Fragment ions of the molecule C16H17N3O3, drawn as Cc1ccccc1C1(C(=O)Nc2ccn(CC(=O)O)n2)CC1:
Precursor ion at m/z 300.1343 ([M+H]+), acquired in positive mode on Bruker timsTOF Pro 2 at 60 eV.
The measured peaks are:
strong (>30%): 91.054 [C7H7+]
medium (5-30%): 115.055 [C9H7+] 116.062 [C9H8+] 128.062 [C10H8+] 129.070 [C10H9+] 131.086 [C10H11+]
weak (<5%): 65.039 96.056 [C4H6N3+] 103.055 [C8H7+] 105.070 [C8H9+] 122.035 [C5H4N3O+] 127.055 [C10H7+]
